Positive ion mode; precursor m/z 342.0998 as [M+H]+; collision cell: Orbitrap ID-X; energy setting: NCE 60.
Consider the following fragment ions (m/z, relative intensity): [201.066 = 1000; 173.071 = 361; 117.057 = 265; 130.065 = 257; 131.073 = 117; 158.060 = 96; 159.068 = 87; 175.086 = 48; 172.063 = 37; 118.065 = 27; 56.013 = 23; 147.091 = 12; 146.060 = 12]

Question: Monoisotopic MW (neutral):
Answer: 341.0931
Question: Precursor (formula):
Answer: C18H17ClN3O2+
Question: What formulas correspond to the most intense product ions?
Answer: 201.066 C11H9N2O2+, 175.086 C10H11N2O+, 173.071 C10H9N2O+, 158.060 C10H8NO+, 131.073 C9H9N+, 130.065 C9H8N+, 117.057 C8H7N+
Question: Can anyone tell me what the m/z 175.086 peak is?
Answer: C10H11N2O+
Question: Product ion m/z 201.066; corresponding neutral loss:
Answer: C7H8ClN
Question: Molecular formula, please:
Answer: C18H16ClN3O2
Question: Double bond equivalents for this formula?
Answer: 12
Question: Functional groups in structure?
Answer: urea, benzene ring, pyridine, furan, aryl chloride
Question: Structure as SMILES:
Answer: O=C(NCc1ccc(Cl)cc1)NCc1ccc(-c2ccoc2)nc1
